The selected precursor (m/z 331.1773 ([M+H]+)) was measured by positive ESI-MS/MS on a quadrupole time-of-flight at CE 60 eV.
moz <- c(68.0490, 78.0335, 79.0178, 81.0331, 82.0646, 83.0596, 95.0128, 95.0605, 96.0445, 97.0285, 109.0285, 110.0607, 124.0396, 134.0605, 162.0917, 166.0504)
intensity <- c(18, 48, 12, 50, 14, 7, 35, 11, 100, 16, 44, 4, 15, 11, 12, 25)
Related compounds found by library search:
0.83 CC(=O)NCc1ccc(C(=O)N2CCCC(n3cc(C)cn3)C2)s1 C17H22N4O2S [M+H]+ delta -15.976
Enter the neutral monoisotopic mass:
330.1692
Possible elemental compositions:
C17H22N4O3 (+2.5 ppm), C12H28FN2O5P (-5.9 ppm), C10H27N4O6P (+9.7 ppm); 39 CHNOPSFCl formulas within 10 ppm
Which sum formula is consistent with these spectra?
C17H22N4O3
What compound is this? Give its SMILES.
n1cc(C)cn1C1CCCN(C(=O)c2ccc(CNC(C)=O)o2)C1
